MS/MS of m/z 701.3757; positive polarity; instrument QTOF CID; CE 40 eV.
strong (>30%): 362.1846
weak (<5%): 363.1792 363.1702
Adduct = [2M+Na]+
Neutral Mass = 339.1947
Formula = C20H25N3O2
Fragments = 362.1846 C20H25N3NaO2+
